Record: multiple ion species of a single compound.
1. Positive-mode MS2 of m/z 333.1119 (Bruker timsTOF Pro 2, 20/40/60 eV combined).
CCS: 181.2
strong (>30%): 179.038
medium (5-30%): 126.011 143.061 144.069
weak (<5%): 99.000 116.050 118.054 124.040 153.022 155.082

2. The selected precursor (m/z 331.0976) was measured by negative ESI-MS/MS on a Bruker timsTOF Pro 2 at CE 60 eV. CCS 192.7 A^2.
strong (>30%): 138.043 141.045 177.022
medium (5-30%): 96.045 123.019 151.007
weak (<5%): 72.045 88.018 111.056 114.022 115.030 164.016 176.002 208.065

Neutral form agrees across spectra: 332.1046 from 333.1119 as [M+H]+, 332.1049 from 331.0976 as [M-H]-.
Question: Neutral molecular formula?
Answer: C16H17ClN4O2
Question: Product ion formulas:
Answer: from the [M+H]+ precursor, 179.038 C9H8ClN2+; 144.069 C9H8N2+; 124.040 C6H6NO2+
Question: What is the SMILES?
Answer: Cc1nc(C(=O)N(C)C(C)c2nc3cc(Cl)ccc3[nH]2)c(C)o1
Question: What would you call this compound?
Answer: N-[1-(5-chloro-1H-1,3-benzodiazol-2-yl)ethyl]-N,2,5-trimethyl-1,3-oxazole-4-carboxamide
